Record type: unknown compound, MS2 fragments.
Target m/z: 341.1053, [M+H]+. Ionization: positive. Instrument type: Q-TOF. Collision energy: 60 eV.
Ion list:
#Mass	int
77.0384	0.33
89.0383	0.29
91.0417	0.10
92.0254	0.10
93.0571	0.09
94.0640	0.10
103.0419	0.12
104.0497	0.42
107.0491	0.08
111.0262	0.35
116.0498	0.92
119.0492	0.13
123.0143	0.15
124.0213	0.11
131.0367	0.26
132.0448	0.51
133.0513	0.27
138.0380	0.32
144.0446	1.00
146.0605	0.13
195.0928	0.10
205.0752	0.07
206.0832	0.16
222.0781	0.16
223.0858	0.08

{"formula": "C17H16N4O2S", "name": "1-(3-methoxyphenyl)-N-[4-(methylsulfanyl)phenyl]-1H-1,2,3-triazole-4-carboxamide", "smiles": "COc1cccc(-n2cc(C(=O)Nc3ccc(SC)cc3)nn2)c1"}
